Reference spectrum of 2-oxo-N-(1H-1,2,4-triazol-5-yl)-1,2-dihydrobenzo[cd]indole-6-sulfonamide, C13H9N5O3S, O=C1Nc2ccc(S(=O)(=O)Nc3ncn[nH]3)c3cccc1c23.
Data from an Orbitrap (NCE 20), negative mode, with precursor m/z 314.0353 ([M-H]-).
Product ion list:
tall, 30-100%: 183.0312; 232.0057 [C11H6NO3S-]; 314.0335 [C13H8N5O3S-]
medium, 5-30%: 168.0442; 195.0549; 222.0658; 230.9979; 238.0606
